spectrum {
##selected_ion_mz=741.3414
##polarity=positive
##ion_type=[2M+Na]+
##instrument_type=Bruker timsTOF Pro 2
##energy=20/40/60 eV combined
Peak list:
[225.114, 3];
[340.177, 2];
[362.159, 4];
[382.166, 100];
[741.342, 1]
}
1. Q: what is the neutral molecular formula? C18H22FN5O2
2. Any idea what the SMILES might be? O=C(C1CC(F)CN1Cc1nncn1-c1ccccc1)N1CCOCC1
